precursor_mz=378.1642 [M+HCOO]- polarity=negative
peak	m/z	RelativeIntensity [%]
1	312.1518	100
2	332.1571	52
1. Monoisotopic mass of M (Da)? 333.1653
2. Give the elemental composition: C18H21F2N3O
3. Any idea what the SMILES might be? Cc1cc(-n2cccn2)ccc1CNC(=O)CC1CCC(F)(F)C1
4. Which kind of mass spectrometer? Bruker timsTOF Pro 2
5. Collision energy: 20 eV
6. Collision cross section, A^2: 193.1
